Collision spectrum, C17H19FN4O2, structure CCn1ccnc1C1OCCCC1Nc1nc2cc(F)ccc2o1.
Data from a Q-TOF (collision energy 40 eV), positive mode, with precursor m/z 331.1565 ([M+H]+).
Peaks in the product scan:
81.045;3 / 82.053;7 / 97.076;3 / 109.076;10 / 110.084;20 / 123.056;7 / 123.093;4 / 133.076;3 / 137.071;8 / 149.108;5 / 151.087;74 / 153.046;3 / 161.108;3 / 179.118;100
CCS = 175.7
